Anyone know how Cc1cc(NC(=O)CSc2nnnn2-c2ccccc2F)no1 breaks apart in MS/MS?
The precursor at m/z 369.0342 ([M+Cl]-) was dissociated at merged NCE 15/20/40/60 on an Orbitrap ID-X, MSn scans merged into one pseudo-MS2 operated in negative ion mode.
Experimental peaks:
41.0144=0.11
42.0094=0.15
44.9803=0.03
60.9753=0.12
64.0192=0.04
72.9753=1.00
82.0297=0.04
115.0303=0.10
135.0362=0.72
242.0391=0.05
290.0400=0.30
333.0566=0.21
